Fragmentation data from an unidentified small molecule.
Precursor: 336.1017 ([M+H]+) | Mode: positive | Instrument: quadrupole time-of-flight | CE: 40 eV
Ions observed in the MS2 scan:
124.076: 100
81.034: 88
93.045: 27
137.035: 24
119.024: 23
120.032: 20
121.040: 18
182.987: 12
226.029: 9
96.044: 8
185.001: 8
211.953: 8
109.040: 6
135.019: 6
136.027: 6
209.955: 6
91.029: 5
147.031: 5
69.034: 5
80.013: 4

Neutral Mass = 335.0940
Formula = C15H17N3O4S
Rdbe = 9
Groups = sulfonamide, pyridine, furan
Smiles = CCc1noc2ncc(S(=O)(=O)N(CC)Cc3ccoc3)cc12
